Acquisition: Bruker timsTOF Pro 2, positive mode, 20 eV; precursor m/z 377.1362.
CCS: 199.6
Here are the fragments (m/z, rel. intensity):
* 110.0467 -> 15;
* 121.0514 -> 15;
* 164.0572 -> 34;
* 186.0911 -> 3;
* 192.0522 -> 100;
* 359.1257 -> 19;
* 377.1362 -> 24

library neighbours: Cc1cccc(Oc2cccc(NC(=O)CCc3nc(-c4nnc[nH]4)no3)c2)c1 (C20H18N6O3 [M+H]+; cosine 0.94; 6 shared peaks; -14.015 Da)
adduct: [M+H]+
neutral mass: 376.1284
formula: C19H16N6O3
smiles: O=C(CCc1nc(-c2nnc[nH]2)no1)Nc1ccc(Oc2ccccc2)cc1
